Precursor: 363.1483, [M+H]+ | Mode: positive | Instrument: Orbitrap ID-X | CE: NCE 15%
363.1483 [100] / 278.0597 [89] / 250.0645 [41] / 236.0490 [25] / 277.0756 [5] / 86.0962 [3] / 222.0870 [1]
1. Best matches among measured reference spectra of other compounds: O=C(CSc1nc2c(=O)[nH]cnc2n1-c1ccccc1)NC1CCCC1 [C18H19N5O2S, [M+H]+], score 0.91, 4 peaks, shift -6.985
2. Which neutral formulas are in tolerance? C17H22N4O3S (-0.7 ppm), C12H23ClN8OS (+1.7 ppm), C11H23N8O2PS (+2.2 ppm), C13H25ClF2N2O5 (-2.7 ppm), C19H23ClN2O3 (+3.6 ppm); 45 CHNOPSFCl formulas within 5 ppm
3. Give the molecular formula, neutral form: C17H22N4O3S
4. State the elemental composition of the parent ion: C17H23N4O3S+
5. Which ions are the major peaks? 278.0597 C12H12N3O3S+, 250.0645 C11H12N3O2S+, 236.0490 C10H10N3O2S+
6. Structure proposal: Cc1cnc2c(c1SCC(=O)NC1CCCC1)c(=O)n(C)c(=O)n2C
